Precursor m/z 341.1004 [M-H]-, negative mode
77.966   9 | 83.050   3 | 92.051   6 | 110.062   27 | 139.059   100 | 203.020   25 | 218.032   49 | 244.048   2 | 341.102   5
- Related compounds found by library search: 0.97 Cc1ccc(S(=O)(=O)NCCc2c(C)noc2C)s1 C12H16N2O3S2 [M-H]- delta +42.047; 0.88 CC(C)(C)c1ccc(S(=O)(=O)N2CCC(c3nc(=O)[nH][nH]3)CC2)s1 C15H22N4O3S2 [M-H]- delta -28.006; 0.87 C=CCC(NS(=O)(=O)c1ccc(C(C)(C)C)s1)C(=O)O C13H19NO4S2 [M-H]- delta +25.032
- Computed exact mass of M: 342.1072
- Formulas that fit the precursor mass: C15H20ClFN4S (-1.3 ppm), C15H22N2O3S2 (+1.4 ppm), C16H10N10 (-3.8 ppm), C10H14F4N6O3 (+3.9 ppm); 85 CHNOPSFCl formulas within 10 ppm
- Formula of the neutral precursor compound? C15H22N2O3S2
- Unsaturation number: 6
- Does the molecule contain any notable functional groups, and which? sulfonamide; thiophene
- Suggested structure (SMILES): Cc1noc(C)c1CCNS(=O)(=O)c1ccc(C(C)(C)C)s1
- Which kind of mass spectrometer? Bruker timsTOF Pro 2
- CE: 40 eV
- CCS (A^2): 182.6
